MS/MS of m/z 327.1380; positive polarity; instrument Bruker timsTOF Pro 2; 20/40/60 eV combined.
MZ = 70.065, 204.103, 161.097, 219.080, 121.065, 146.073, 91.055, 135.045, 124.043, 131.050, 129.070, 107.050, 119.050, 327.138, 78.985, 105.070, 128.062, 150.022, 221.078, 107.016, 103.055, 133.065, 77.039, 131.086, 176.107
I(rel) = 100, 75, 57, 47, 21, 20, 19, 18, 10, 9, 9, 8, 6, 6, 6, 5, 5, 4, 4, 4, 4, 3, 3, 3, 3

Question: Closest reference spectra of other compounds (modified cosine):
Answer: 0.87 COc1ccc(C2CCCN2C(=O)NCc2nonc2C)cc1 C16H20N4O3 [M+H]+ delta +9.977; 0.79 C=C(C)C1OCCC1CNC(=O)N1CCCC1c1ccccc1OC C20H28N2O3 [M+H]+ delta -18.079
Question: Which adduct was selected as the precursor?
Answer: [M+H]+
Question: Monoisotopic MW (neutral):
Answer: 326.1300
Question: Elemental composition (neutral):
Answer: C15H22N2O4S
Question: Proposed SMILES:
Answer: COc1ccc(C2CCCN2C(=O)NCCS(C)(=O)=O)cc1
